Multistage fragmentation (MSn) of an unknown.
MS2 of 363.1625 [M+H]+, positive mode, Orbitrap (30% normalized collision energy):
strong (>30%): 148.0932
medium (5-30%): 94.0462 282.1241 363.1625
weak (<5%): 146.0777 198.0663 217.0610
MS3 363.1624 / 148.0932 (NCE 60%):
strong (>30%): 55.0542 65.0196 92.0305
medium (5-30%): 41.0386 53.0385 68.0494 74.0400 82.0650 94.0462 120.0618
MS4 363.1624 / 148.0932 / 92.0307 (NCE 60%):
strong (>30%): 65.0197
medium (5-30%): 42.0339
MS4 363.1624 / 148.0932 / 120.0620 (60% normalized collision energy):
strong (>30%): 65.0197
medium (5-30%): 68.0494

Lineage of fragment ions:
C18H21F2N4O2+, minus C11H9N3O2 gives C7H12F2N+, minus C4H8 gives C3H4F2N+
C18H21F2N4O2+, minus C11H9N3O2 gives C7H12F2N+, minus C2H4 gives C5H8F2N+
State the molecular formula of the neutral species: C18H20F2N4O2. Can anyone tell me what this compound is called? N-[1-(2,2-difluoroethyl)piperidin-4-yl]-5-phenoxypyrazine-2-carboxamide. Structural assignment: O=C(NC1CCN(CC(F)F)CC1)c1cnc(Oc2ccccc2)cn1.
